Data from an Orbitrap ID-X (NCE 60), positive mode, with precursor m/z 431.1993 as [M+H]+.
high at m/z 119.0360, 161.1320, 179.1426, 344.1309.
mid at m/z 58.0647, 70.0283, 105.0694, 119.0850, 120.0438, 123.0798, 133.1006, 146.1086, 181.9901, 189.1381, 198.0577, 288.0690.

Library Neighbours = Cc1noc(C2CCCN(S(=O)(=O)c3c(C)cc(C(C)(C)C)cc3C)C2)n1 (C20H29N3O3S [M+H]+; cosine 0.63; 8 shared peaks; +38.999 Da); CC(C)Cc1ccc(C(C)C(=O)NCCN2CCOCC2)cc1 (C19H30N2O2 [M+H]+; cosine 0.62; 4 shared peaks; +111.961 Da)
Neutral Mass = 430.1926
Formula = C23H30N2O4S
Precursor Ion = C23H31N2O4S+
Fragments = 344.1309 C19H22NO3S+, 288.0690 C15H14NO3S+, 181.9901 C7H4NO3S+, 161.1320 C12H17+, 146.1086 C11H14+, 120.0438 C7H6NO+, 119.0360 C7H5NO+, 58.0647 C3H8N+
Smiles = Cc1cc(C(C)(C)C)cc(S(=O)(=O)Nc2ccc(C(=O)N3CCOCC3)cc2)c1C
